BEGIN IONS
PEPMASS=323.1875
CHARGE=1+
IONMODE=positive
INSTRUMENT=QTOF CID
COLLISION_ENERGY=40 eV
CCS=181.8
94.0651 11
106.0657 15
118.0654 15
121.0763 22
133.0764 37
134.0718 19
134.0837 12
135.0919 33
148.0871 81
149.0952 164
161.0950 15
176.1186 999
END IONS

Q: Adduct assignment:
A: [M+H]+
Q: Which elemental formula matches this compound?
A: C19H22N4O
Q: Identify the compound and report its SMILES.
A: Cc1ncc2c(n1)CN(C(C)C(=O)N1CCc3ccccc31)CC2
